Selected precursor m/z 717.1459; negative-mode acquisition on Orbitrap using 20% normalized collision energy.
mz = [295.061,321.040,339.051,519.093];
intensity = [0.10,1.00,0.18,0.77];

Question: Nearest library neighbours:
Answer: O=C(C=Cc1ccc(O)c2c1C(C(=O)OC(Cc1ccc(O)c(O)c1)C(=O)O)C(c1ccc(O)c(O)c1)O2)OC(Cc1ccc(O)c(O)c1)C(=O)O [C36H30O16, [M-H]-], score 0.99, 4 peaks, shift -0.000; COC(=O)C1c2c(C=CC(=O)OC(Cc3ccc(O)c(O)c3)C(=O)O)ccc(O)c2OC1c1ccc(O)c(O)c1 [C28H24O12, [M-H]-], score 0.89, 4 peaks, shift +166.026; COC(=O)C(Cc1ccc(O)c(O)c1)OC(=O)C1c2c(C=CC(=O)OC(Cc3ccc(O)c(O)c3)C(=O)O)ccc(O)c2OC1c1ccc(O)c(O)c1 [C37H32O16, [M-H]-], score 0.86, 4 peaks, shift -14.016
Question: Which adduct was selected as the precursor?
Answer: [M-H]-
Question: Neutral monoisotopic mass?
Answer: 718.1534
Question: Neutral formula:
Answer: C36H30O16
Question: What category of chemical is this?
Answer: Phenylpropanoids and polyketides > Stilbenes
Question: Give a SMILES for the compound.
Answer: c1(O)ccc(C=CC(=O)OC(Cc2ccc(O)c(O)c2)C(=O)O)c(C(=Cc2ccc(O)c(O)c2)C(=O)OC(Cc2ccc(O)c(O)c2)C(=O)O)c1O
Question: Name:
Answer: Salvianolic acid E
